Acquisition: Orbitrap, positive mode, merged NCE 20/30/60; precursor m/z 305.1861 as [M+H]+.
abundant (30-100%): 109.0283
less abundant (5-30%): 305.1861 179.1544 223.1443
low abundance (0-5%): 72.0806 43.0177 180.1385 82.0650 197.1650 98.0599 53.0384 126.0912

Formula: C17H24N2O3
Smiles: C1CC(CC(=O)N2CCCC2)CCN1C(=O)c1ccoc1C
